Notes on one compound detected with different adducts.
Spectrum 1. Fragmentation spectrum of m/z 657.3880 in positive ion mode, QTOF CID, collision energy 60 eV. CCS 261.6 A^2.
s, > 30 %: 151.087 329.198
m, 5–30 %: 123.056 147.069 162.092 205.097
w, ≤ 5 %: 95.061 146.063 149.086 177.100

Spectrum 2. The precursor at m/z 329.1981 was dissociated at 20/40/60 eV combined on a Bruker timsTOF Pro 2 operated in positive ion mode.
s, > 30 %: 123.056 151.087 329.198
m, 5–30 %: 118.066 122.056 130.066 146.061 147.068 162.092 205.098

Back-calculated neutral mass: 328.1904 from 657.3880 as [2M+H]+, 328.1908 from 329.1981 as [M+H]+.
Formula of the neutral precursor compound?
C18H24N4O2
Key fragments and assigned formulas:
from the [2M+H]+ precursor, 329.198 C18H25N4O2+, 205.097 C11H13N2O2+, 162.092 C10H12NO+, 151.087 C8H11N2O+, 123.056 C6H7N2O+
Give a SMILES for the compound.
CCn1nc(C)c(C(=O)N2CCC(c3cccnc3OC)C2)c1C
